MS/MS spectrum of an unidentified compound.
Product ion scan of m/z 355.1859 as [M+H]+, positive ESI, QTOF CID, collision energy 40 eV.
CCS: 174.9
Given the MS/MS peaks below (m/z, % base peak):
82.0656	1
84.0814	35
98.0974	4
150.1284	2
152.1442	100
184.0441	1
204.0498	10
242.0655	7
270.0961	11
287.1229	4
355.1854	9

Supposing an [M+H]+ ion, M works out to 355.1859 - 1.0073 = 354.1786 Da.
Formula: C16H21F3N6, +1.8 ppm, RDBE 8 (one of 50 candidates at 10 ppm).
Interpreting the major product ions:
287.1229 C11H14F3N6+, loss of C5H8
270.0961 C11H11F3N5+, loss of C5H11N
242.0655 C9H7F3N5+, loss of C7H15N
204.0498 C6H5F3N5+, loss of C10H17N
152.1442 C10H18N+, loss of C6H4F3N5
98.0974 C6H12N+, loss of C10H10F3N5
84.0814 C5H10N+, loss of C11H12F3N5; tetrahydropyridinium (piperidine type)
Assign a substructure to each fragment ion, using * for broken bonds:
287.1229 *N1CCC(Nc2nc(C(F)(F)F)nc3[nH]cnc23)CC1
270.0961 *CCC(CC*)Nc1nc(C(F)(F)F)nc2[nH]cnc12
204.0498 *Nc1nc(C(F)(F)F)nc2[nH]cnc12
152.1442 *C1CCN(C2CCCC2)CC1
Formula C16H21F3N6 - structure FC(F)(F)c1nc(NC2CCN(C3CCCC3)CC2)c2nc[nH]c2n1.
